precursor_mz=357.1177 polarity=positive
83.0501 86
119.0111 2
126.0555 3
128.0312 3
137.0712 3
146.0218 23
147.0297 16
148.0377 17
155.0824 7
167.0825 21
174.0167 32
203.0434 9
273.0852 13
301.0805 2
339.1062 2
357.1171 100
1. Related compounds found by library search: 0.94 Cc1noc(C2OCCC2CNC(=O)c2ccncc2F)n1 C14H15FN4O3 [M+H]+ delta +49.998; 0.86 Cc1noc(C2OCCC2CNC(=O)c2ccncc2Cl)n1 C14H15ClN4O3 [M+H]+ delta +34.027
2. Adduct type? [M+H]+
3. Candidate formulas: C11H25N4O3PS2 (-0.4 ppm), C18H17FN4OS (-0.8 ppm), C15H15F3N4O3 (+2.2 ppm), C9H17F5N4O5 (-4.2 ppm), C9H18ClFN8O4 (-5.4 ppm); 103 CHNOPSFCl formulas within 10 ppm
4. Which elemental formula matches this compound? C15H15F3N4O3
5. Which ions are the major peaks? 273.0852 C12H12F3N2O2+, 203.0434 C8H6F3N2O+, 174.0167 C7H3F3NO+, 148.0377 C6H5F3N+, 146.0218 C6H3F3N+, 83.0501 C5H7O+
6. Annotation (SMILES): Cc1noc(C2OCCC2CNC(=O)c2ccncc2C(F)(F)F)n1
7. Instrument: Bruker timsTOF Pro 2
8. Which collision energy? 20/40/60 eV combined
9. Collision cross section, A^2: 177.6
